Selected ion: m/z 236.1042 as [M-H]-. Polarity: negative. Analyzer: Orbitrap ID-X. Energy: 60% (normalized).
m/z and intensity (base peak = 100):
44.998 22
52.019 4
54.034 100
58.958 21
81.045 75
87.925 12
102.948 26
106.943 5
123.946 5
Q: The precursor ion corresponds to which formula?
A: C11H14N3O3-
Q: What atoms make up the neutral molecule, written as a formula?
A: C11H15N3O3
Q: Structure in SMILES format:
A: CN1C(=O)CCC(C(=O)O)C1c1ccnn1C
